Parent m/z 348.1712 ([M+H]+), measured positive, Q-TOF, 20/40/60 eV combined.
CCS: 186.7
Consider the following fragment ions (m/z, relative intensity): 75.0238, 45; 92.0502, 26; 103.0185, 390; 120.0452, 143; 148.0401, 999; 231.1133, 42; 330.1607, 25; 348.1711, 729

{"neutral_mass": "347.1634", "formula": "C21H21N3O2", "fragments": "148.0401 C8H6NO2+, 120.0452 C7H6NO+, 103.0185 C7H3O+", "groups": "amide, benzene ring, indole, piperidine", "smiles": "C1CC(c2cc3ccccc3[nH]2)CCN1C(=O)c1ccc(C(N)=O)cc1"}
